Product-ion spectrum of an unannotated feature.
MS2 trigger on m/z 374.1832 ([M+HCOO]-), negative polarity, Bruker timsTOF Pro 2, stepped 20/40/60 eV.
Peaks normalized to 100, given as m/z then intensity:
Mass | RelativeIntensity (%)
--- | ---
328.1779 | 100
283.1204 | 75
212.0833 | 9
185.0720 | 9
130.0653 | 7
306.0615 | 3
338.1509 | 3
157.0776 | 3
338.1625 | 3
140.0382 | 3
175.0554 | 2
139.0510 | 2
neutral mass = 329.1852
precursor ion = C18H24N5O4-
neutral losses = CH2O2 (formic acid from the adduct) to 328.1779
formula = C17H23N5O2
name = (2S)-N,N-dimethyl-2-[({[3-(1-methyl-1H-pyrazol-4-yl)phenyl]methyl}carbamoyl)amino]propanamide
smiles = CC(NC(=O)NCc1cccc(-c2cnn(C)c2)c1)C(=O)N(C)C
